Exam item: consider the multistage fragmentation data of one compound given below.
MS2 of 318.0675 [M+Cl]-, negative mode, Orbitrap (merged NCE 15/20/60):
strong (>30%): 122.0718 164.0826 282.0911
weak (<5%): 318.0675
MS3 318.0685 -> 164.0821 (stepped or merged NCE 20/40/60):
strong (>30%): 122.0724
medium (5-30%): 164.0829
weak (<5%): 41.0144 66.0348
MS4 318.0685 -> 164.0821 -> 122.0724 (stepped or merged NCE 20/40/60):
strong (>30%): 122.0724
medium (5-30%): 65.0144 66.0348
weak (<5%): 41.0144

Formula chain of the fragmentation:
C12H17ClN3O3S- -(C4H7ClO2S)-> C8H10N3O- -(C2H2O)-> C6H8N3-
Chemical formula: C12H17N3O3S. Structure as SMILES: CC(=O)Nc1cc(C2CC2)nn1C1CCS(=O)(=O)C1.
